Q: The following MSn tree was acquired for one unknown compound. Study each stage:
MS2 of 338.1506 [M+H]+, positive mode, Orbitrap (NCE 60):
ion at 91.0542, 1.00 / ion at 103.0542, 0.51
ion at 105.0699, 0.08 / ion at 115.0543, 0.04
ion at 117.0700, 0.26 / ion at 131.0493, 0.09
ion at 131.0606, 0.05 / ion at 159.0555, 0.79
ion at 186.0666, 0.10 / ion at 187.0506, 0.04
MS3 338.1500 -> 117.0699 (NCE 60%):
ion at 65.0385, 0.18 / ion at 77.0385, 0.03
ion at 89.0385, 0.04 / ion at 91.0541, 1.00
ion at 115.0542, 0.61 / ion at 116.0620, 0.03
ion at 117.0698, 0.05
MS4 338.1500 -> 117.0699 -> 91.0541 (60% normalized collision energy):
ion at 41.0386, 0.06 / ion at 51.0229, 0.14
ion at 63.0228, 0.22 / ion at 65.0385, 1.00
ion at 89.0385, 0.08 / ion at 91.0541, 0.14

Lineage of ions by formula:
C19H20N3O3+ -(C10H11N3O3)-> C9H9+ -(C2H2)-> C7H7+
FORMULA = C19H19N3O3
SMILES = O=C(Cc1n[nH]c(=O)c2ccccc12)NC(CO)Cc1ccccc1
